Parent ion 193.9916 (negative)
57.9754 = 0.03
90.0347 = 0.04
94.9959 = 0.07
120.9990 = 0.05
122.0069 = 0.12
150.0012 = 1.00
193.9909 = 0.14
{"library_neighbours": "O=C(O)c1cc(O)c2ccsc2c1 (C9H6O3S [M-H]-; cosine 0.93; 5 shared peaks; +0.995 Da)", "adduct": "[M-H]-", "neutral_mass": "194.9990", "formula": "C8H5NO3S", "fragments": "150.0012 C7H4NOS-; 122.0069 C6H4NS-; 120.9990 C6H3NS-", "smiles": "O=C(O)c1cc2ccsc2c(=O)[nH]1", "instrument": "Orbitrap ID-X", "collision_energy": "merged NCE 15/20/60"}
